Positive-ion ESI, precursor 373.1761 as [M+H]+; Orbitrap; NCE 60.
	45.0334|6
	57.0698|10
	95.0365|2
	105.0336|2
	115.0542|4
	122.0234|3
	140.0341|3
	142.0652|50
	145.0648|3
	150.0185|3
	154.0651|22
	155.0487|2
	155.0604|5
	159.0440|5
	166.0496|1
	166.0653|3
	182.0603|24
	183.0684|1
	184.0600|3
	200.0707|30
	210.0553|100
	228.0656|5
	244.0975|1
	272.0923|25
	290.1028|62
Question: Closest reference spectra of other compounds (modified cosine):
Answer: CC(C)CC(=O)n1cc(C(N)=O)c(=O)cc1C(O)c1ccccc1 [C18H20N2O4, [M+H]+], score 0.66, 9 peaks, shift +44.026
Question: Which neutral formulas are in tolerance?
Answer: C20H24N2O5 (+0.8 ppm), C21H28N2S2 (-1.5 ppm), C12H28N4O7S (+2.6 ppm), C10H25FN8O4S (-4.1 ppm); 39 CHNOPSFCl formulas within 5 ppm
Question: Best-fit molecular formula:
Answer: C20H24N2O5
Question: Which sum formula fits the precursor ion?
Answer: C20H25N2O5+
Question: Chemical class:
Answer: Pyridinecarboxylic acids and derivatives
Question: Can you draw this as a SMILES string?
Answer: C(CNC(=O)CC(C)C)n1cc(C(=O)O)c(=O)cc1C(O)c1ccccc1
